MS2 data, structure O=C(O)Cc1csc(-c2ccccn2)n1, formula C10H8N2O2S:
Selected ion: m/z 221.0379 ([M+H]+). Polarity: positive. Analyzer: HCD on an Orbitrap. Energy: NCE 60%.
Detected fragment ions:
**over 30%** 70.9947
**5 to 30%** 44.9792,105.0445,175.0326 [C9H7N2S+]
**up to 5%** 131.0602
